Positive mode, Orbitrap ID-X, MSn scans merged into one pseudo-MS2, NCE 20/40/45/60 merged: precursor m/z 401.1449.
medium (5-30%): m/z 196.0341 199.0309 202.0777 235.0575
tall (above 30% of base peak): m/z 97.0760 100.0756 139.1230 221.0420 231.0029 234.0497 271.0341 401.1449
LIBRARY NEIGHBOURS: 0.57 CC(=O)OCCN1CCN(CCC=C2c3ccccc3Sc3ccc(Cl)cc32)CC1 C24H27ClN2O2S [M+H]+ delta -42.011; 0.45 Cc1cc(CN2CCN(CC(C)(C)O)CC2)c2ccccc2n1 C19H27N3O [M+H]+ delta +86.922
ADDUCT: [M+H]+
NEUTRAL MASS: 400.1376
CANDIDATE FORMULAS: C11H24N6O8S (0.0 ppm), C22H25ClN2OS (0.0 ppm), C20H27ClFO3P (+1.5 ppm), C15H27ClF5O2P (+4.7 ppm), C15H21F5N4OS (+5.0 ppm); 79 CHNOPSFCl formulas within 5 ppm
FORMULA: C22H25ClN2OS
FRAGMENTS: 271.0341 C16H12ClS+, 231.0029 C13H8ClS+, 221.0420 C15H9S+, 139.1230 C8H15N2+, 97.0760 C5H9N2+
CLASS: 1-benzothiopyrans
SMILES: OCCN1CCN(CCC=C2c3ccccc3Sc3ccc(Cl)cc32)CC1
NAME: Zuclopenthixol
